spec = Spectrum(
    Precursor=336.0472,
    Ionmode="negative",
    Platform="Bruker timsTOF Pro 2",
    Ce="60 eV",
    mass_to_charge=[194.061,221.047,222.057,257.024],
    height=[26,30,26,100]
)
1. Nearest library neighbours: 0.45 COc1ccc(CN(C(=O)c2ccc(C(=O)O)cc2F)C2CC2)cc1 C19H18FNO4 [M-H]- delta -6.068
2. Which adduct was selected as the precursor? [M-H]-
3. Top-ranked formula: C16H16ClNO3S
4. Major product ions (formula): 222.057 C14H8NO2-; 221.047 C14H7NO2-; 194.061 C13H8NO-
5. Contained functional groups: amide, methoxy, benzene ring, aryl chloride
6. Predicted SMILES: COc1ccc(C(=O)Nc2ccc(Cl)c(CS(C)=O)c2)cc1
